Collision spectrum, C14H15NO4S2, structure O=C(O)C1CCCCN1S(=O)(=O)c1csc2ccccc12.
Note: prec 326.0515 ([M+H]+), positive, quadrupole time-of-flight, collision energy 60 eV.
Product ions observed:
big peaks: 89.0387, 121.0111, 133.0112 [C8H5S+], 149.0064. mid-size peaks: 84.0810 [C5H10N+].
CCS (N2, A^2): 175.4
